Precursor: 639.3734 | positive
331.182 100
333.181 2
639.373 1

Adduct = [2M+Na]+
Formula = C17H28N2OS
Fragments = 331.182 C17H28N2NaOS+
Instrument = Bruker timsTOF Pro 2
Collision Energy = 20 eV
Ccs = 259.3
